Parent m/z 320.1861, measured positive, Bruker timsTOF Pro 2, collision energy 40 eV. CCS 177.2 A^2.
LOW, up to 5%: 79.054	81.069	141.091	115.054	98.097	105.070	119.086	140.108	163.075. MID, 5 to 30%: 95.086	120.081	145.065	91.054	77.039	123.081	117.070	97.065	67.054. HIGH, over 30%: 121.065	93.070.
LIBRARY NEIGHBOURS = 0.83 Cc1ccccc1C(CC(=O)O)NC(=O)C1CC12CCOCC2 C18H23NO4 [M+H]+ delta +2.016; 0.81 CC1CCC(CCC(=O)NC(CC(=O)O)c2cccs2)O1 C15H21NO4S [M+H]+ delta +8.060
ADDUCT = [M+H]+
NEUTRAL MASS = 319.1784
CANDIDATE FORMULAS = C18H25NO4 (+1.5 ppm), C15H26FNO5 (-2.1 ppm), C16H27F2NOS (+2.1 ppm), C19H21N5 (-2.7 ppm), C13H23F2N5O2 (-9.9 ppm); 21 CHNOPSFCl formulas within 10 ppm
FORMULA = C18H25NO4
NAME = 3-(2-methylphenyl)-3-[3-(oxan-4-yl)propanamido]propanoic acid
SMILES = Cc1ccccc1C(CC(=O)O)NC(=O)CCC1CCOCC1
